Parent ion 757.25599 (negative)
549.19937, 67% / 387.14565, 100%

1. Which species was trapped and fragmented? [M+HCOO]-
2. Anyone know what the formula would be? C33H44O17
3. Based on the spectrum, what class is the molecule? Lignans, neolignans and related compounds > Lignan glycosides
4. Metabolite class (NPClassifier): Shikimates and Phenylpropanoids / Lignans
5. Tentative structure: OC1C(O)C(CO)OC(Oc2c(OC)cc(C3OCC4C(c5ccc(OC6OC(CO)C(O)C(O)C6O)c(OC)c5)OCC34)cc2OC)C1O
6. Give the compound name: (+)-Medioresinol Di-O-
7. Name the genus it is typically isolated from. Eleutherococcus
8. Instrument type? Orbitrap ID-X
9. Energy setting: NCE 15
